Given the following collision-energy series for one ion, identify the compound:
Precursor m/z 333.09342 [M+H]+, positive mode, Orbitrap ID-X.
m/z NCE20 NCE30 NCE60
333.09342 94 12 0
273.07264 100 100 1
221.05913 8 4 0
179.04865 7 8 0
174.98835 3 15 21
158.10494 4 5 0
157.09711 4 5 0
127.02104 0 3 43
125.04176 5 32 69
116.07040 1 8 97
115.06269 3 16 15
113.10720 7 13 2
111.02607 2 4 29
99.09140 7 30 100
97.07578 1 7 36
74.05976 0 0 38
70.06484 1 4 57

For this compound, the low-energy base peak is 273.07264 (C11H17N2O2S2+) and the high-energy base peak is 99.09140 (C5H11N2+).
Question: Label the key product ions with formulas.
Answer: 273.07264 C11H17N2O2S2+; 174.98835 C6H7O2S2+; 116.07040 C5H10NO2+; 115.06269 C5H9NO2+; 113.10720 C6H13N2+; 111.02607 C6H7S+; 99.09140 C5H11N2+; 97.07578 C5H9N2+
Question: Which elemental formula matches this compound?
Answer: C13H20N2O4S2
Question: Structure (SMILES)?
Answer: Cc1cc(C)c(S(=O)(=O)N2CCN(CCC(=O)O)CC2)s1
